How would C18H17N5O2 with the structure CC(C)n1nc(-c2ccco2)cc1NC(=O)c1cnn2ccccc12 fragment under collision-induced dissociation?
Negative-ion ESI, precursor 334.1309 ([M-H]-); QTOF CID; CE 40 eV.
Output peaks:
mass/charge,intensity,Annotation
117.0456,100,C7H5N2-
120.0562,8,C6H6N3-
148.0516,80,C7H6N3O-
174.0301,2,C8H4N3O2-
